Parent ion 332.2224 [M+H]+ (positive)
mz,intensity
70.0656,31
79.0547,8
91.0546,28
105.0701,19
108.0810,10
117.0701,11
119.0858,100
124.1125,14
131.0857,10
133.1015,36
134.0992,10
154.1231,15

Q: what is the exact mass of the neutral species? 331.2147. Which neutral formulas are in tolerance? C20H29NO3 (+1.1 ppm), C18H28F3NO (+8.5 ppm), C17H33NO3S (-9.0 ppm); 14 CHNOPSFCl formulas within 10 ppm. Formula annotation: C20H29NO3. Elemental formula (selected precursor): C20H30NO3+. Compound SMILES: Cc1cc(C)cc(CCC(=O)N2CCCC2C2COCCC2O)c1. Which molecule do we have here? 3-(3,5-dimethylphenyl)-1-[2-(4-hydroxyoxan-3-yl)pyrrolidin-1-yl]propan-1-one. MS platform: Bruker timsTOF Pro 2. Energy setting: 60 eV. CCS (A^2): 175.0.
